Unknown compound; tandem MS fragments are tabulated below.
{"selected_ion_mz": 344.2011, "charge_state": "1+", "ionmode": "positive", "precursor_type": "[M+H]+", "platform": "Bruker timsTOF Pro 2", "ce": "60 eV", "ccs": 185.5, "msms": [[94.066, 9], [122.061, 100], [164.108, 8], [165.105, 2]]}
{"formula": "C16H29N3O3S", "smiles": "CCN(CC)S(=O)(=O)CCNC(=O)c1cc(C)n(C(C)C)c1C"}
